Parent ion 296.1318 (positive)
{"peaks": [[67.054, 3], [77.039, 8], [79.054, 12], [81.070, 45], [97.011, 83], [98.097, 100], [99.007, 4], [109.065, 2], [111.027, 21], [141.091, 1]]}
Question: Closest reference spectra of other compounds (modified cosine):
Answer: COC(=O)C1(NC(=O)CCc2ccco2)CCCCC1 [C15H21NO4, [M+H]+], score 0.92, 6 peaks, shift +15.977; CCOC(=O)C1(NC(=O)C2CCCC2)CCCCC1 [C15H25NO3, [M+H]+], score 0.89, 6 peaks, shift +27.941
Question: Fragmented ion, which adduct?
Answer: [M+H]+
Question: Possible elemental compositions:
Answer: C13H15F2N5O (+0.2 ppm), C15H21NO3S (+1.0 ppm), C14H24Cl2FN (-8.3 ppm); 22 CHNOPSFCl formulas within 10 ppm
Question: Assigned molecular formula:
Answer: C15H21NO3S
Question: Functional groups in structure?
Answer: ester; amide; methoxy; thiophene
Question: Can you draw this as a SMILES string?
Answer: COC(=O)C1(NC(=O)CCc2ccsc2)CCCCC1
Question: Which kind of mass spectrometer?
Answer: Bruker timsTOF Pro 2
Question: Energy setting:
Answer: 60 eV
Question: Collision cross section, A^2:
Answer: 161.9
